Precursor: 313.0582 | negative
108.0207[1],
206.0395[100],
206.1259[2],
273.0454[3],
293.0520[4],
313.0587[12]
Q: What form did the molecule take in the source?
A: [M-H]-
Q: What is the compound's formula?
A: C12H12F2N4O2S
Q: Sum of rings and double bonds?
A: 8
Q: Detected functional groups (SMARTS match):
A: methoxy; urea; benzene ring
Q: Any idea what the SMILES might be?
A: COc1cccc(-c2nsc(NC(=O)NCC(F)F)n2)c1
Q: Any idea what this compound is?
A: 3-(2,2-difluoroethyl)-1-[3-(3-methoxyphenyl)-1,2,4-thiadiazol-5-yl]urea
Q: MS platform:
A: Bruker timsTOF Pro 2
Q: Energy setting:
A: 20/40/60 eV combined
Q: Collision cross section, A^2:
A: 172.1
